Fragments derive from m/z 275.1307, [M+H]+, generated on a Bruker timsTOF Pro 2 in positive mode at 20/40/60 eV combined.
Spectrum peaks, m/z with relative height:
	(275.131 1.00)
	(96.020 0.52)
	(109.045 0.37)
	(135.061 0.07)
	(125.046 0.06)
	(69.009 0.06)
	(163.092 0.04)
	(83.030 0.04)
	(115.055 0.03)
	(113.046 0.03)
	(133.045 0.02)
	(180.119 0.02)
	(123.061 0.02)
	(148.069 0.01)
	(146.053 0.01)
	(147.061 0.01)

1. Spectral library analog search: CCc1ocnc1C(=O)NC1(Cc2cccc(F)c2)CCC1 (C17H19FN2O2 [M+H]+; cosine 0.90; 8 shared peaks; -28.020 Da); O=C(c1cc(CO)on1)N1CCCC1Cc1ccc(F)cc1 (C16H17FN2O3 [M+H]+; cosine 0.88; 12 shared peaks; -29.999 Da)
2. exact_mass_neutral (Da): 274.1230
3. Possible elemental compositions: C14H15FN4O (+1.6 ppm), C13H22O4S (-1.7 ppm), C14H23FS2 (+3.3 ppm), C13H19FO5 (+6.5 ppm), C8H17F3N4O3 (-6.8 ppm); 21 CHNOPSFCl formulas within 10 ppm
4. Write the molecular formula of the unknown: C14H15FN4O
5. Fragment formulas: 163.092 C11H12F+, 135.061 C9H8F+, 125.046 C4H5N4O+, 109.045 C7H6F+, 96.020 C3H2N3O+
6. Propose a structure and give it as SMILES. C1C(Cc2ccc(F)cc2)CCN1C(=O)c1nc[nH]n1
